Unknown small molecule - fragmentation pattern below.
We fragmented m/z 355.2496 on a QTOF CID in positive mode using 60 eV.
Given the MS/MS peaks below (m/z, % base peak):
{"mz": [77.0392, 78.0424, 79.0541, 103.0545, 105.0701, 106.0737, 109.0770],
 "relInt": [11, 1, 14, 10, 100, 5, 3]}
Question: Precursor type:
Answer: [M+H]+
Question: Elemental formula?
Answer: C21H30N4O
Question: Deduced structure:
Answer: Cc1ccc(Cn2nc(C)c(CCC(=O)N3CCCC3CN)c2C)cc1
